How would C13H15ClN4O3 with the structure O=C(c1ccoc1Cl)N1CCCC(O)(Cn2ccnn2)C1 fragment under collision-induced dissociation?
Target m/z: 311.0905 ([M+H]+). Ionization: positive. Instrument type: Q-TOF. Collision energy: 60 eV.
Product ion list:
above 30% of base peak | 86.9634; 128.9742
5-30% | 72.9841; 100.9791
CCS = 165.7
